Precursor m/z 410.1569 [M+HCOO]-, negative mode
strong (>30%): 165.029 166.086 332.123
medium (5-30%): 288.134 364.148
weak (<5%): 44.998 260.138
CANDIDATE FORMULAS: C17H23N3O6 (0.0 ppm), C12H23F4N3O5 (+3.6 ppm), C17H26ClF2NO3 (+4.8 ppm), C16H28ClNO6 (-5.0 ppm); 35 CHNOPSFCl formulas within 5 ppm
FORMULA: C17H23N3O6
FRAGMENTS: 44.998 CHO2-
SMILES: COC(=O)C(CC(C)C)NC(=O)CCNC(=O)c1ccc([N+](=O)[O-])cc1
INSTRUMENT: Orbitrap ID-X
COLLISION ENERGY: NCE 20
